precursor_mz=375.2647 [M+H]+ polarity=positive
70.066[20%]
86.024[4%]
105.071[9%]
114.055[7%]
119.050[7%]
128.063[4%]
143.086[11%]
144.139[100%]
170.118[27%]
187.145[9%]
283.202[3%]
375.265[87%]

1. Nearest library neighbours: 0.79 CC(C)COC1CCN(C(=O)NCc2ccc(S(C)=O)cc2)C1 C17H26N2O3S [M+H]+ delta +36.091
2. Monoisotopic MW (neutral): 374.2569
3. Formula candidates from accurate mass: C22H34N2O3 (+1.3 ppm), C20H36F2N2S (+1.9 ppm), C15H31FN8O2 (+5.4 ppm); 21 CHNOPSFCl formulas within 10 ppm
4. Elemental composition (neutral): C22H34N2O3
5. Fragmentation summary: 187.145 C9H19N2O2+, 170.118 C9H16NO2+, 144.139 C8H18NO+, 143.086 C11H11+, 128.063 C10H8+, 114.055 C5H8NO2+, 105.071 C8H9+, 70.066 C4H8N+
6. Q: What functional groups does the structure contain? urea; benzene ring; pyrrolidine
7. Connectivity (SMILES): Cc1ccccc1C1(CNC(=O)N2CCC(OCC(C)C)C2)CCOCC1
8. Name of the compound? N-{[4-(2-methylphenyl)oxan-4-yl]methyl}-3-(2-methylpropoxy)pyrrolidine-1-carboxamide
9. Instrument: Bruker timsTOF Pro 2
10. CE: stepped 20/40/60 eV
11. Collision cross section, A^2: 195.4
